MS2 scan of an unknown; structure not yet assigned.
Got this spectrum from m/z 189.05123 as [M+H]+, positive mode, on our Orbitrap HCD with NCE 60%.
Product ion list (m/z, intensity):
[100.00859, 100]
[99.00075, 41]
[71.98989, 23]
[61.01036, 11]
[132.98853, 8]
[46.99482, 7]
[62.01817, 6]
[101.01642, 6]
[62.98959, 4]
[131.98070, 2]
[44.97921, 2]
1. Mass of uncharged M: 188.0442
2. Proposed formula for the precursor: C7H13N2S2+
3. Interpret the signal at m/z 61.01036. C2H5S+
4. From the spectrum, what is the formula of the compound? C7H12N2S2
5. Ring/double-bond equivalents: 3
6. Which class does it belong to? Imidazoles
7. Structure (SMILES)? CCC(C)SSc1ncc[nH]1
